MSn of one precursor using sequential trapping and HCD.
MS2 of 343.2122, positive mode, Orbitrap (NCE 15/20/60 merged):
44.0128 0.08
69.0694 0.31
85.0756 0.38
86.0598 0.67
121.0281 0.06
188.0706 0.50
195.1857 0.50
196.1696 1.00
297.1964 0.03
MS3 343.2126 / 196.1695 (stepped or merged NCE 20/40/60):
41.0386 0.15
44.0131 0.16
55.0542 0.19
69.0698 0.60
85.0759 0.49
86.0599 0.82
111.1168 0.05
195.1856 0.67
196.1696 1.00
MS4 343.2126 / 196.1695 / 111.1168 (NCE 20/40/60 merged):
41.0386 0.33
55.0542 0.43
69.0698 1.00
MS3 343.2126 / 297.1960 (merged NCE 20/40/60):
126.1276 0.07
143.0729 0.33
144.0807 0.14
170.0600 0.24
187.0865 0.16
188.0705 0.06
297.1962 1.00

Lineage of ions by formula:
C19H27N4O2+, minus C7H5N3O gives C12H22NO+, minus C4H7NO gives C8H15+
C19H27N4O2+, minus H2N2O gives C19H25N2O+
Adduct	[M+H]+
Formula	C19H26N4O2
Smiles	CC1CCCC(NC(=O)CCCn2nnc3ccccc3c2=O)C1C
